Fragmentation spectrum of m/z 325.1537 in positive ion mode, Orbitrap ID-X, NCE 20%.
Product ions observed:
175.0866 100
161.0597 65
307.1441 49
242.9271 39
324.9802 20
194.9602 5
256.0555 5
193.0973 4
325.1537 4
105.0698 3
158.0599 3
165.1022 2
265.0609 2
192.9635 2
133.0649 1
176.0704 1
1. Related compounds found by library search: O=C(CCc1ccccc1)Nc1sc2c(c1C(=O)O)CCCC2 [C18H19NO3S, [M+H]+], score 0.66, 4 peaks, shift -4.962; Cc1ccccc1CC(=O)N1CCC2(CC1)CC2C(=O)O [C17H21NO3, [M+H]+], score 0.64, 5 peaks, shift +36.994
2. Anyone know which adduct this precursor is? [M+H]+
3. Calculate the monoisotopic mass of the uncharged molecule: 324.1474
4. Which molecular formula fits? C19H20N2O3
